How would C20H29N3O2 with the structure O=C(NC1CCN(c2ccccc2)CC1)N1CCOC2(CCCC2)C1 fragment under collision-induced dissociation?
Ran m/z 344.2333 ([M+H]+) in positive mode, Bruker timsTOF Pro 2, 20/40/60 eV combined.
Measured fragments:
tall, 30-100% at m/z 160.1124, 203.1188, 344.2340.
medium, 5-30% at m/z 81.0703, 99.0807, 106.0657, 132.0813, 142.1229, 158.0970, 168.1026.
short, 0-5% at m/z 77.0390, 79.0548, 104.0497, 118.0657, 140.1073, 251.1773.
